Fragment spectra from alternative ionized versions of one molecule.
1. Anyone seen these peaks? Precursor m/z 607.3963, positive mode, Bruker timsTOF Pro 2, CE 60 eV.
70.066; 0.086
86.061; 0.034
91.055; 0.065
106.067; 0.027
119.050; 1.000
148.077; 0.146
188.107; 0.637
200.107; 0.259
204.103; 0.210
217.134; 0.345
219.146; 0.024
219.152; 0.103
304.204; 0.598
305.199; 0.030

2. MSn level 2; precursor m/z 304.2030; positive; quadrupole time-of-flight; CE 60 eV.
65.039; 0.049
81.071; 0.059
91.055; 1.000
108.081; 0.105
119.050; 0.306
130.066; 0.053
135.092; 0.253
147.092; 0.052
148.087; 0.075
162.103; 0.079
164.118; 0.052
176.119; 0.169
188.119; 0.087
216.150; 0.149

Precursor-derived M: 303.1945 from 607.3963 as [2M+H]+; 303.1957 from 304.2030 as [M+H]+.
{"formula": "C17H25N3O2", "fragments": "from the [2M+H]+ precursor, 217.134 C13H17N2O+; 204.103 C12H14NO2+; 200.107 C13H14NO+; 188.107 C12H14NO+; 119.050 C8H7O+", "smiles": "NCC1CCN(C(=O)c2cccc(CN3CCOCC3)c2)C1", "name": "1-(1-{3-[(morpholin-4-yl)methyl]benzoyl}pyrrolidin-3-yl)methanamine"}
